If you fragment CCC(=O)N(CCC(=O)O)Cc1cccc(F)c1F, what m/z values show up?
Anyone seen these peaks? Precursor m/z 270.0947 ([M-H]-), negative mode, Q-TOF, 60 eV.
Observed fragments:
(73.009,27) (93.015,100)[C6H2F-] (95.030,3)[C6H4F-] (100.020,14) (113.022,50)[C6H3F2-]
Ion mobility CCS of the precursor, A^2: 162.0
